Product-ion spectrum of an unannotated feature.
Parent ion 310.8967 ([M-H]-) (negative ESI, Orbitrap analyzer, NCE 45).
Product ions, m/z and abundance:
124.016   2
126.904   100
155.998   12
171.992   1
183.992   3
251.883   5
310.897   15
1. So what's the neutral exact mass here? 311.9050
2. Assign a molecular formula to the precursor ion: C8H5ClIO3-
3. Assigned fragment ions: 251.883 C6H2ClIO-, 155.998 C7H5ClO2-, 126.904 I-
4. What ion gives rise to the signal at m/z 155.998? C7H5ClO2-
5. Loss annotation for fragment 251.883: C2H3O2
6. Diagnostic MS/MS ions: 126.904 = iodide
7. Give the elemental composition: C8H6ClIO3
8. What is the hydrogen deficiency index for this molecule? 5
9. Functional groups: ester, phenol, methoxy, benzene ring, aryl chloride
10. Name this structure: methyl 3-chloro-4-hydroxy-5-iodobenzoate
11. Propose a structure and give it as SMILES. COC(=O)c1cc(Cl)c(O)c(I)c1
